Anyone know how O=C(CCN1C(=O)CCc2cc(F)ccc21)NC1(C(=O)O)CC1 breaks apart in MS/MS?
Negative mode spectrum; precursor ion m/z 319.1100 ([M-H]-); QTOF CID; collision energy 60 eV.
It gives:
strong (>30%): 164.052 134.040 162.036 142.030
medium (5-30%): 136.056 144.045 146.041 81.022 149.029 116.050
weak (<5%): 81.034 114.034
Collision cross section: 168.3
